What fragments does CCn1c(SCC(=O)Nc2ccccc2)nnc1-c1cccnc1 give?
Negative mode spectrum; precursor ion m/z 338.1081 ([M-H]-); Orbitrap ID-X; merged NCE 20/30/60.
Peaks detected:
strong (>30%): 205.054 [C9H9N4S-] 177.023
medium (5-30%): 338.108 [C17H16N5OS-] 264.125 173.082 [C9H9N4-] 57.975 [CNS-] 176.015 236.093 69.045
weak (<5%): 191.039 [C8H7N4S-]
